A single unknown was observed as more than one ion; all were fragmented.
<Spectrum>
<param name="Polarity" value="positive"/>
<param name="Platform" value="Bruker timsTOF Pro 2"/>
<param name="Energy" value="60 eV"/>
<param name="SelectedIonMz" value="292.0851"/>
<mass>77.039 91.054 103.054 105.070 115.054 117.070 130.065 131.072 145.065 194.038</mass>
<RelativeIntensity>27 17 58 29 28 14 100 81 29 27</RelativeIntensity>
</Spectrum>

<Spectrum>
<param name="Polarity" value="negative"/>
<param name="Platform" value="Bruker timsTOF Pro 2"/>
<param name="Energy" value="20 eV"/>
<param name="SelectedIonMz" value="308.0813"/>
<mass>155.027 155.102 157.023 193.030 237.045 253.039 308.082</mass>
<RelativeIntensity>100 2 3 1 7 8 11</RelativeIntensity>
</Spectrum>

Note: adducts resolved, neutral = 309.0884 from 292.0851 as [M+H-H2O]+, 309.0886 from 308.0813 as [M-H]-.
1. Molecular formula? C14H16ClN3O3
2. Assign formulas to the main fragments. from the [M+H-H2O]+ precursor, 145.065 C10H9O+, 131.072 C9H9N+, 130.065 C9H8N+, 105.070 C8H9+, 103.054 C8H7+
3. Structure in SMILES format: Clc1c(C)cc(OCC(=O)Nc2nonc2CC)cc1C
